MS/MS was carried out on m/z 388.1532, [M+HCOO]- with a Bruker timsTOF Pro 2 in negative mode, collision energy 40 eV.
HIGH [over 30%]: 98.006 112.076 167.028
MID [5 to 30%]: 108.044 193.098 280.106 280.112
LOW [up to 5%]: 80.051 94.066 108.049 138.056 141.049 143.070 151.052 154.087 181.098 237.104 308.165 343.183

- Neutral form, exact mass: 343.1566
- Assigned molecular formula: C15H25N3O4S
- What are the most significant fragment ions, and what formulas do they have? 280.112 C13H18N3O2S-, 193.098 C10H13N2O2-, 167.028 C7H7N2OS-, 112.076 C6H10NO-, 98.006 C4H4NS-
- Proposed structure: Cc1csc(C(C)NC(=O)NCC2(OCCO)CCOCC2)n1
- Assigned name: 1-{[4-(2-hydroxyethoxy)oxan-4-yl]methyl}-3-[1-(4-methyl-1,3-thiazol-2-yl)ethyl]urea
